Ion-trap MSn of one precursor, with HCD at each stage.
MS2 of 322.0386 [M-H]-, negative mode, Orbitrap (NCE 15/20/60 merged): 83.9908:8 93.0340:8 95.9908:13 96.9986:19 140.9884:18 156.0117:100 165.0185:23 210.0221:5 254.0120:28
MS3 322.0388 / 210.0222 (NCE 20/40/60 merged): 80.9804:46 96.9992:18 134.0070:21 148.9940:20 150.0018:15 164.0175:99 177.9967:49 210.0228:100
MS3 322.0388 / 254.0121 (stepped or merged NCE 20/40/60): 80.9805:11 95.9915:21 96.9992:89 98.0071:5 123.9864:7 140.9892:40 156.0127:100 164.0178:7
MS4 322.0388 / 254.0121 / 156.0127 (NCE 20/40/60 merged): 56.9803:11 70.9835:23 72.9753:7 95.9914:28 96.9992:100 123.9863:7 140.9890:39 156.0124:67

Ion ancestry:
C14H12NO6S-, minus C5H4O3 gives C9H8NO3S-
C14H12NO6S-, minus C4H4O gives C10H8NO5S-, minus C4H2O3 gives C6H6NO2S-
formula: C14H13NO6S
smiles: c1cc(NC(=O)C2C3C=CC(O3)C2C(=O)O)c(C(=O)OC)s1
